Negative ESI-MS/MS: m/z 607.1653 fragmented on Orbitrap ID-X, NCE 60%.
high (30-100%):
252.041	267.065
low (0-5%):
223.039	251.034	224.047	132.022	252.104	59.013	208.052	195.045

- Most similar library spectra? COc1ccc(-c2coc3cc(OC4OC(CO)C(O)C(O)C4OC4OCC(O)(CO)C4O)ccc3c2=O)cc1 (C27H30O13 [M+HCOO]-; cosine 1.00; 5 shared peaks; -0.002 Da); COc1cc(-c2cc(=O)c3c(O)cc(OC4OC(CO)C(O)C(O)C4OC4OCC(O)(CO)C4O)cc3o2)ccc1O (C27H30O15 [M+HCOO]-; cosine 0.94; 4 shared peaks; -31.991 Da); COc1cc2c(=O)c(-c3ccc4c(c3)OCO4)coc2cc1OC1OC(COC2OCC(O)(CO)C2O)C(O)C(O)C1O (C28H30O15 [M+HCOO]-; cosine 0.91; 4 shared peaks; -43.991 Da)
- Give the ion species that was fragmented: [M+HCOO]-
- Molecular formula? C27H30O13
- Annotate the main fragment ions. 267.065 C16H11O4-, 252.041 C15H8O4-
- Anyone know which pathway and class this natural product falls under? Shikimates and Phenylpropanoids > Isoflavonoids
- Annotated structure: COc1ccc(-c2coc3cc(OC4OC(COC5OCC(O)(CO)C5O)C(O)C(O)C4O)ccc3c2=O)cc1
- Name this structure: 4'-Methoxy-7-[6-O-D-apio-beta-D-furanosyl-beta-D-glucopyranosyloxy]isoflavone
- Reported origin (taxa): Glycosmis pentaphylla
